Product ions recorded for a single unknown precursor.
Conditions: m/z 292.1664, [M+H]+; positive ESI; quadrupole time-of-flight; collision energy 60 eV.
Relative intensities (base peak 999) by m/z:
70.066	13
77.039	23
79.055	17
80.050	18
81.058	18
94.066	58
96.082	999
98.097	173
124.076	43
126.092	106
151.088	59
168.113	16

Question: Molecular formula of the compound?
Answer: C15H21N3O3
Question: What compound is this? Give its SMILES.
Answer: C1CC2COC(c3noc(C4CC45CCOC5)n3)CN2C1
